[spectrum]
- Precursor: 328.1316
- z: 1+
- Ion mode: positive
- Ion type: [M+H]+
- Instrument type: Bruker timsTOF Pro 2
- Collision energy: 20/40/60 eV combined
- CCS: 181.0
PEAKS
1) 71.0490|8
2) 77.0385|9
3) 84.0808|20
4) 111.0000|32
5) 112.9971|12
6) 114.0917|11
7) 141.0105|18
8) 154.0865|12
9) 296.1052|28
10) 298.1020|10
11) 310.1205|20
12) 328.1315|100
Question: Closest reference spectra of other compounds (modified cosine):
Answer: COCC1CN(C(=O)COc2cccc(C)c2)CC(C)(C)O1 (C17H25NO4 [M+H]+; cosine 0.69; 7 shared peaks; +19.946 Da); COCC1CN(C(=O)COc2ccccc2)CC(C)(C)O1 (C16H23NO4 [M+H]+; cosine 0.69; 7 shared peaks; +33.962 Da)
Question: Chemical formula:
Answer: C16H22ClNO4
Question: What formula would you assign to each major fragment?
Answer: 310.1205 C16H21ClNO3+; 296.1052 C15H19ClNO3+; 154.0865 C8H12NO2+; 141.0105 C7H6ClO+; 114.0917 C6H12NO+; 111.0000 C6H4Cl+; 84.0808 C5H10N+; 77.0385 C6H5+
Question: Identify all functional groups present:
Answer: amide, methoxy, benzene ring, morpholine, aryl chloride
Question: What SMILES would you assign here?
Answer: O(C)CC1CN(C(=O)COc2cccc(Cl)c2)CC(C)(C)O1
